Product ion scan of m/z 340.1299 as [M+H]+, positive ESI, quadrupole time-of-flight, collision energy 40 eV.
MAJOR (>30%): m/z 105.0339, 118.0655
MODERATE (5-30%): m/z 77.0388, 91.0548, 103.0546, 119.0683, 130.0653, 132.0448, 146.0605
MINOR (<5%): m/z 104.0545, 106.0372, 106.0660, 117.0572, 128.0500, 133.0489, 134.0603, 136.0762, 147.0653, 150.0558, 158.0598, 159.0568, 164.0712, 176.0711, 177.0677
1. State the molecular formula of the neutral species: C18H17N3O4
2. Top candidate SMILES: O=C(OCc1nnc(-c2ccccc2)o1)c1ccccc1NCCO
